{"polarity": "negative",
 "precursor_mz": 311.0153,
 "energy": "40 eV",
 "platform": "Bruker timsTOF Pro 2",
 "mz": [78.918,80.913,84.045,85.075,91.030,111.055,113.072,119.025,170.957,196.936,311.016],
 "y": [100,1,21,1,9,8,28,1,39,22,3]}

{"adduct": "[M-H]-", "formula": "C11H13BrN4O2", "smiles": "CC1C(=O)NCCN1C(=O)Nc1ccncc1Br"}
